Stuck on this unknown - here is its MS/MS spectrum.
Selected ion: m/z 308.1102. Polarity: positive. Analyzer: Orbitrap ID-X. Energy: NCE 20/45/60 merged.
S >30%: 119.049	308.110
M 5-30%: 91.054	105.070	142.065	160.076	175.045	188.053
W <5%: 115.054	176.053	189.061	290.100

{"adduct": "[M+H]+", "formula": "C19H17NOS", "smiles": "Cc1ccc(C(=O)CSc2cc(C)c3ccccc3n2)cc1"}
